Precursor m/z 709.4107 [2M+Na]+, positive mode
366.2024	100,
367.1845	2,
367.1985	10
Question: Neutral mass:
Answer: 343.2121
Question: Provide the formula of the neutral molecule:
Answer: C17H25N7O
Question: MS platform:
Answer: Bruker timsTOF Pro 2
Question: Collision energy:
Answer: 20 eV
Question: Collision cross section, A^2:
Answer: 266.9
